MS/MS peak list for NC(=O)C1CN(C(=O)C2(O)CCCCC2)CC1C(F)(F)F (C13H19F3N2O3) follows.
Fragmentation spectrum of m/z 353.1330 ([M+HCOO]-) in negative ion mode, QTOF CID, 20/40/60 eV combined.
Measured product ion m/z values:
peak 121.0408 / 15.4 [C6H5N2O-], peak 122.0235 / 3.3 [C4H3F3N-], peak 142.0869 / 17.8 [C7H12NO2-], peak 247.1096 / 34.4, peak 267.1157 / 69.9, peak 287.1218 / 100.0 [C13H17F2N2O3-], peak 307.1278 / 52.2 [C13H18F3N2O3-]
